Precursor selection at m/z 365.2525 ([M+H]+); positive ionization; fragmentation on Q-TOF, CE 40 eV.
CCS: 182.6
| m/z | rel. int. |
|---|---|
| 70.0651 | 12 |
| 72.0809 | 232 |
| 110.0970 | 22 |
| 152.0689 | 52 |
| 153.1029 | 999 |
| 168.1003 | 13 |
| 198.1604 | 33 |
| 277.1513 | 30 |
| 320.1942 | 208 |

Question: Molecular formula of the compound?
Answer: C17H31F3N4O
Question: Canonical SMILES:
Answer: CN(C)CCN1CCC(NC(=O)N2CCC(C(F)(F)F)C2(C)C)CC1
